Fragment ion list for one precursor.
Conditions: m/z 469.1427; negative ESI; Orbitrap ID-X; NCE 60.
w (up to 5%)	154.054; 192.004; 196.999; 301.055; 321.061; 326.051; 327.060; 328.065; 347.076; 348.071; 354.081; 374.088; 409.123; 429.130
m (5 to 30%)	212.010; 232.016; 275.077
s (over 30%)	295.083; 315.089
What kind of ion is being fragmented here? [M-H]-
Which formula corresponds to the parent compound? C23H21F3N6S
Write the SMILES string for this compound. N#Cc1cc2cc(CN3CCC(Nc4ncnc5sc(CC(F)(F)F)cc45)CC3)ccc2[nH]1
